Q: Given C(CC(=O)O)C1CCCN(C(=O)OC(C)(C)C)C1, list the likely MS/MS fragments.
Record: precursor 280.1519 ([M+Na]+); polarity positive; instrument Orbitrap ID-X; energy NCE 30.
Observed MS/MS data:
- Big peaks, >30%: 180.0992 [C8H15NNaO2+]	224.0893 [C9H15NNaO4+]
- Mid-size peaks, 5-30%: 162.0893 [C8H13NNaO+]
